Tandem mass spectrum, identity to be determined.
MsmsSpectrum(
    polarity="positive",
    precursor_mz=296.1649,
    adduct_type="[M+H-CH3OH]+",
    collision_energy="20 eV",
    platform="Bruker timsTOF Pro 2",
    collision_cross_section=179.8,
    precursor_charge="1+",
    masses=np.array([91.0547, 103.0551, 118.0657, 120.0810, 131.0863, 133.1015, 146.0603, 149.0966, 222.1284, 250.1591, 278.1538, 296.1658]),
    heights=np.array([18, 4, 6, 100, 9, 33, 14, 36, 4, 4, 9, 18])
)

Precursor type [M+H-CH3OH]+; M(neutral) = 296.1649 + 31.0189 = 327.1838 Da.
Candidate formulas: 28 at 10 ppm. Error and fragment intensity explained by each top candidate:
C20H25NO3 +1.2 ppm, 100%
C17H26FNO4 -2.3 ppm, 98%
C14H26N5O2P +4.4 ppm, 98%
C13H22FN7O2 +5.9 ppm, 98%
Result: C20H25NO3 (+1.2 ppm, RDBE 9). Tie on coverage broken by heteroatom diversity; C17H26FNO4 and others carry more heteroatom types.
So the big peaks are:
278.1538 C19H20NO+, loss of water (H2O)
149.0966 C10H13O+, loss of C9H9NO
146.0603 C9H8NO+, loss of C10H14O
133.1015 C10H13+, loss of C9H9NO2
131.0863 C10H11+, loss of C9H11NO2
120.0810 C8H10N+, loss of C11H12O2
91.0547 C7H7+, loss of C12H15NO2; benzyl/tropylium
Structural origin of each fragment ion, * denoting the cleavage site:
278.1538 *C(CNC(=O)C(*)(C)C(C)c1ccccc1)c1ccccc1
149.0966 *C(C)(O)C(C)c1ccccc1
146.0603 *C(=O)NCC(*)c1ccccc1
133.1015 *C(*)(C)C(C)c1ccccc1
The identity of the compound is COC(CNC(=O)C(C)(O)C(C)c1ccccc1)c1ccccc1, formula C20H25NO3.
